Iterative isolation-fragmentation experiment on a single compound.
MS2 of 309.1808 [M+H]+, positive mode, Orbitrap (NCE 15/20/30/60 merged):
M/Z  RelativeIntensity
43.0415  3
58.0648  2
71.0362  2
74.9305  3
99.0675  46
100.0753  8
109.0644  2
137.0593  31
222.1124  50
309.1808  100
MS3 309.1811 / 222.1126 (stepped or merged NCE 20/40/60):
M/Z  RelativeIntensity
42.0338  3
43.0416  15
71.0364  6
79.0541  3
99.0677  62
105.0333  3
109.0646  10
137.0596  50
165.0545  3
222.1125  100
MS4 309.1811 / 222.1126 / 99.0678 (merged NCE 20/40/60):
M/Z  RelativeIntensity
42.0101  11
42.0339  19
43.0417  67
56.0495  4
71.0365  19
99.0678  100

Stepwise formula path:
C16H25N2O4+, minus C4H9NO gives C12H16NO3+, minus C7H7O2 gives C5H9NO+
1. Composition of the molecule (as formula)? C16H24N2O4
2. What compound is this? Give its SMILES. COc1ccc(OCC(=O)NCCCN2CCOCC2)cc1
